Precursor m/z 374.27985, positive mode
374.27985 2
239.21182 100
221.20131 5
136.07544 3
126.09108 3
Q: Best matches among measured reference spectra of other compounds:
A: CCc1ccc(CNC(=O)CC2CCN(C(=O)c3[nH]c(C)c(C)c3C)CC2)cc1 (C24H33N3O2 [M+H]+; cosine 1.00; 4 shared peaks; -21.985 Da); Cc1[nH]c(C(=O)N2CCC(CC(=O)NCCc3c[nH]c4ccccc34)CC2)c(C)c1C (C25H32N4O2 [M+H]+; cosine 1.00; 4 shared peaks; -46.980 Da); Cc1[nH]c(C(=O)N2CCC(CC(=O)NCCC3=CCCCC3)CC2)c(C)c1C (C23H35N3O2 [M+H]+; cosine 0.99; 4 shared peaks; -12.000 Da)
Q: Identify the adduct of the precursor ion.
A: [M+H]+
Q: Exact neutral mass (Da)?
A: 373.2729
Q: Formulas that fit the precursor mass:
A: C22H35N3O2 (-0.9 ppm), C17H36ClN7 (+1.3 ppm), C17H35F4N3O (+2.5 ppm), C15H35N9S (-2.8 ppm), C15H32FN9O (+3.2 ppm); 7 CHNOPSFCl formulas within 5 ppm
Q: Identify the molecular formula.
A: C22H35N3O2
Q: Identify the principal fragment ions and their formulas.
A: 239.21182 C14H27N2O+, 221.20131 C14H25N2+, 136.07544 C8H10NO+
Q: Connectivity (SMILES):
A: C(=O)(c1[nH]c(C)c(C)c1C)N1CCC(CC(=O)NC2CCCCCC2)CC1
Q: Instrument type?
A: Orbitrap ID-X
Q: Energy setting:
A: 20% (normalized)
